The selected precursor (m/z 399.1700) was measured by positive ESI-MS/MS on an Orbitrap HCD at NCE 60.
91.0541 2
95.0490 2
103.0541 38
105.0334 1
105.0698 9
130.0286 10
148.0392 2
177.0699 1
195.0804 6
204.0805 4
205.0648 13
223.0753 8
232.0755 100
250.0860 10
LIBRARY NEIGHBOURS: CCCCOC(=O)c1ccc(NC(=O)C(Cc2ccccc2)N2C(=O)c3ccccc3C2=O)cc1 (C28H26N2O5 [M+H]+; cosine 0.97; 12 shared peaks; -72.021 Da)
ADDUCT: [M+H]+
NEUTRAL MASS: 398.1630
CANDIDATE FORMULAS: C25H22N2O3 (-0.8 ppm), C10H23F5N8OS (-2.1 ppm), C16H28ClF5O3 (-5.0 ppm); 61 CHNOPSFCl formulas within 5 ppm
FORMULA: C25H22N2O3
FRAGMENTS: 250.0860 C16H12NO2+, 232.0755 C16H10NO+, 205.0648 C15H9O+, 204.0805 C15H10N+, 130.0286 C8H4NO+, 105.0698 C8H9+, 103.0541 C8H7+
SMILES: O=C(NCCc1ccccc1)C(Cc1ccccc1)N1C(=O)c2ccccc2C1=O
